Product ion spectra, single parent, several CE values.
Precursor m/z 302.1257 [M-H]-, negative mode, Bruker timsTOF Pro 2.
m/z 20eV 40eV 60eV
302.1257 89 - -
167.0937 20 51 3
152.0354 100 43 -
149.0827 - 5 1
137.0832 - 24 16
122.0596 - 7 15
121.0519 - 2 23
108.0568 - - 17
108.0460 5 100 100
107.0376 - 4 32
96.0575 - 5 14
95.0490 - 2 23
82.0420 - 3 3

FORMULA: C14H17N5O3
SMILES: Cc1n[nH]c(C2CN(C(=O)c3cncc(C)c3O)CCO2)n1
